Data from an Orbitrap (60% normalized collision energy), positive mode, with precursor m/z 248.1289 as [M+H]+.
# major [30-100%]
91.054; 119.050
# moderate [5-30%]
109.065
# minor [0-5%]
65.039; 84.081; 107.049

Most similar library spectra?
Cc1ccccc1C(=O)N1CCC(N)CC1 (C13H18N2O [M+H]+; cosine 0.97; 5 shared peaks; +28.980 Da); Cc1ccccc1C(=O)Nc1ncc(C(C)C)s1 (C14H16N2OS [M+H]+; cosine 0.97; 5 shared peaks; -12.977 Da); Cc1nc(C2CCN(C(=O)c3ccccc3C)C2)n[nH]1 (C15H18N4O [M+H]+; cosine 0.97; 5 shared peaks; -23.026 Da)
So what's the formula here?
C14H17NO3
Which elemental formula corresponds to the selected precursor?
C14H18NO3+
Can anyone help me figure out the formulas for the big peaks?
119.050 C8H7O+; 91.054 C7H7+; 65.039 C5H5+
Detected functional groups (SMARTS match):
carboxylic acid, amide, benzene ring, piperidine
Annotated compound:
1-(2-METHYLBENZOYL)PIPERIDINE-2-CARBOXYLIC ACID
Structure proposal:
O=C(O)C1CCCCN1C(=O)c1ccccc1C
